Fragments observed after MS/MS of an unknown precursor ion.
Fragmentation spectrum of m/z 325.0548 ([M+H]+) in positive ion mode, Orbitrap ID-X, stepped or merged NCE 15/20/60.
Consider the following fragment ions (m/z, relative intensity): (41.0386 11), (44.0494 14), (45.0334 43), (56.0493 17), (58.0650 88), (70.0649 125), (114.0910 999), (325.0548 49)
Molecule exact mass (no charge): 324.0473. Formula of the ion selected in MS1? C14H18BrN2O2+. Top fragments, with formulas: 114.0910 C6H12NO+, 70.0649 C4H8N+, 58.0650 C3H8N+. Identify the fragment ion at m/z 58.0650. C3H8N+. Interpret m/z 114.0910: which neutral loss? C8H6BrNO. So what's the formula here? C14H17BrN2O2. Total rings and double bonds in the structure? 7. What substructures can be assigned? alcohol; tertiary amine; benzene ring; aryl bromide. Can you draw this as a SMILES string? OCCN(CCc1nc2cc(Br)ccc2o1)C1CC1.
